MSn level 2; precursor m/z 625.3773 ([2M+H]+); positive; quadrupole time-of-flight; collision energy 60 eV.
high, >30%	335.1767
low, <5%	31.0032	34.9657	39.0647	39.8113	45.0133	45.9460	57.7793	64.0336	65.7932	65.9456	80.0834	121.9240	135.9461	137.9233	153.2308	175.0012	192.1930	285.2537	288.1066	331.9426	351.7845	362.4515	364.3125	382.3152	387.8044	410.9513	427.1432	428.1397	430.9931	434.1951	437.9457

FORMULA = C19H24N2O2
SMILES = O=C(NCCc1cccc2ccccc12)NCC1CCCC1O
